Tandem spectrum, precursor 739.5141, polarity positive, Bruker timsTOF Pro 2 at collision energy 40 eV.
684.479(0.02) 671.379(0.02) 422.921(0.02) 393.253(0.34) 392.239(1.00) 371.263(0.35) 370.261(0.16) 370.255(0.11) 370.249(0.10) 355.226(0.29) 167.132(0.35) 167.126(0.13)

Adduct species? [2M+H]+. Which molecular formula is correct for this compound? C21H31N5O. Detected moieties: urea; benzene ring; piperidine. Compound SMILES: CCc1ccc(C(C)(C)CNC(=O)N2CCCC(Cn3ccnn3)C2)cc1.
